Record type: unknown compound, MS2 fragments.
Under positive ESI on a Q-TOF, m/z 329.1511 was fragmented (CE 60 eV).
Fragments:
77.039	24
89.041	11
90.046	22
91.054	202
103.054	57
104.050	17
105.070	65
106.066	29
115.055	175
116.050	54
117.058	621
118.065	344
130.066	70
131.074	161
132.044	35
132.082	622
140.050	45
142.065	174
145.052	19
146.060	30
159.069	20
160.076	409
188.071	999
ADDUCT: [M+H]+
FORMULA: C18H20N2O4
SMILES: CN1C(=O)CCc2cc(C(=O)N3C4CCC3C(C(=O)O)C4)ccc21
